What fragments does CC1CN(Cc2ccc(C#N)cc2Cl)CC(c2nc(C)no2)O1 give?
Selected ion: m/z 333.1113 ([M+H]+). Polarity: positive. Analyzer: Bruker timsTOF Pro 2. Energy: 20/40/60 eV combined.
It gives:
- [333.113,0.64] "C16H18ClN4O2+"
- [249.080,0.24] "C13H14ClN2O+"
- [221.085,0.03] "C12H14ClN2+"
- [219.070,0.08] "C12H12ClN2+"
- [150.012,1.00] "C8H5ClN+"
- [123.999,0.03]
- [123.001,0.18] "C7H4Cl+"
- [114.035,0.06] "C8H4N+"
